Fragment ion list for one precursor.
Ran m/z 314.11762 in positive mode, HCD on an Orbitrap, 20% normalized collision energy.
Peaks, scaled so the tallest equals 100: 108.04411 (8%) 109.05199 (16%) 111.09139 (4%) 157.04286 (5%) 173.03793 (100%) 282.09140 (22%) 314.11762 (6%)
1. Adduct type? [M+H]+
2. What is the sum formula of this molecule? C13H19N3O4S
3. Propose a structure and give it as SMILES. COC(CNS(=O)(=O)c1c(C)nn(C)c1C)c1ccco1
